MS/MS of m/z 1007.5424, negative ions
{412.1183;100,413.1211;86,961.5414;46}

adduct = [M+HCOO]-
neutral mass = 962.5450
formula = C48H82O19
fragments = 961.5414 C48H81O19-
smiles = CC(CCC(OC1OC(COC2OC(CO)C(O)C(O)C2O)C(O)C(O)C1OC1OC(CO)C(O)C(O)C1O)C(C)(C)O)C1CCC2(C)C3CC=C4C(CCC(O)C4(C)C)C3(C)C(O)CC12C
name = Mogroside III A1
instrument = Orbitrap ID-X
collision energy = NCE 15%
